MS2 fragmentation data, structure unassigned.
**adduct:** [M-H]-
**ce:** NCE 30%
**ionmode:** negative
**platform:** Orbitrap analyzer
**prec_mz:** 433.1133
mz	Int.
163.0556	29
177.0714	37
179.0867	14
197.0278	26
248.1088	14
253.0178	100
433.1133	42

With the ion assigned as [M-H]-, the free molecule has mass 433.1133 + 1.0073 = 434.1206.
144 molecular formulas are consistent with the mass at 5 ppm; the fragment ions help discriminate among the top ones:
C22H21ClF2N2O3 -0.7 ppm, 100%
C20H17F3N4O4 +0.9 ppm, 100%
C18H14N10O4 +1.4 ppm, 100%
Although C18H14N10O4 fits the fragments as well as C22H21ClF2N2O3 does, the formula is C22H21ClF2N2O3 (-0.7 ppm, RDBE 12).
Taking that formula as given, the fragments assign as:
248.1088 C14H15FNO2-, loss of C8H5ClFNO
197.0278 C9H7ClFN2-, loss of C13H13FO3
Portions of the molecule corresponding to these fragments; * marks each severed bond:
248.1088 *CC(*)NC(=O)C1(c2ccc(F)cc2)CCOCC1
Result: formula C22H21ClF2N2O3, SMILES O=C1C(NC(=O)C2(c3ccc(F)cc3)CCOCC2)CCN1c1ccc(Cl)c(F)c1
